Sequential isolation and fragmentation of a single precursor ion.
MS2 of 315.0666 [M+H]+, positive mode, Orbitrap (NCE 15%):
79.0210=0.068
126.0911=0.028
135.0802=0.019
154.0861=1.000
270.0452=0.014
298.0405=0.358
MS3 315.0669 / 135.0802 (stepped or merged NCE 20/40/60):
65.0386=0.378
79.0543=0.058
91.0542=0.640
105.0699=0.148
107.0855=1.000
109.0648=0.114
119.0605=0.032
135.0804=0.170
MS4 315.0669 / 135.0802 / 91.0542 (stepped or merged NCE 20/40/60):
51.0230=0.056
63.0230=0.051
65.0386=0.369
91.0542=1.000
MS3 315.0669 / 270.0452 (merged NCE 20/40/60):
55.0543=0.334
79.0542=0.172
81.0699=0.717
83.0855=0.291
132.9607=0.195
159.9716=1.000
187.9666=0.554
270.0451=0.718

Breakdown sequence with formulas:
C14H17Cl2N2O2+, minus CH3NO gives C13H14Cl2NO+
1. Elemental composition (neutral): C14H16Cl2N2O2
2. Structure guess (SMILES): NC(=O)C1CCCCC1C(=O)Nc1ccc(Cl)c(Cl)c1
3. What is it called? Lu AF21934
